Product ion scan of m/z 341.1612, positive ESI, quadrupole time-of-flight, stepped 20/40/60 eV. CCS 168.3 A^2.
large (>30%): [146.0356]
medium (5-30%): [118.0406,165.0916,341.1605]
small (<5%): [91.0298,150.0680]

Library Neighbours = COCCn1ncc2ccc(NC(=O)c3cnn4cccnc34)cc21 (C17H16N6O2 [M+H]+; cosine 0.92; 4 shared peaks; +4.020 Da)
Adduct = [M+H]+
Neutral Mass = 340.1535
Candidate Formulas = C10H22ClFN8O2 (+0.3 ppm), C18H20N4O3 (+1.1 ppm), C14H24F3N2O2P (+3.5 ppm), C18H20F4N2 (-6.9 ppm), C13H26F2N4S2 (-8.1 ppm); 51 CHNOPSFCl formulas within 10 ppm
Formula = C18H20N4O3
Fragments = 165.0916 C10H13O2+, 146.0356 C7H4N3O+, 118.0406 C6H4N3+
Smiles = COc1ccc(CCN(C)C(=O)c2cnn3cccnc23)cc1OC
